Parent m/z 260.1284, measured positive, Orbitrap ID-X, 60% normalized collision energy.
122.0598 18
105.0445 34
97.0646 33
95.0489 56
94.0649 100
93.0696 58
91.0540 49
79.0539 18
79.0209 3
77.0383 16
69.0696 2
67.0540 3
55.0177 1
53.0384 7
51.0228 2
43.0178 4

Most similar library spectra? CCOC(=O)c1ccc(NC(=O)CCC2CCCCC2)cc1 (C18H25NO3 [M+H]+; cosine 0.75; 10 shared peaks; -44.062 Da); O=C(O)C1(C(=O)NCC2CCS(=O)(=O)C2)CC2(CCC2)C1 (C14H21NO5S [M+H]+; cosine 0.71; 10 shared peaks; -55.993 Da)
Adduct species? [M+H]+
Molecular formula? C15H17NO3
Assign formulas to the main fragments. 122.0598 C7H8NO+; 97.0646 C6H9O+; 95.0489 C6H7O+; 94.0649 C6H8N+; 93.0696 C7H9+; 91.0540 C7H7+; 79.0539 C6H7+; 77.0383 C6H5+
Can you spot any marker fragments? 91.0540 = benzyl/tropylium, 77.0383 = phenyl
Propose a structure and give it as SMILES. CC=CC=CC(CC(=O)O)Nc1ccc(C=O)cc1
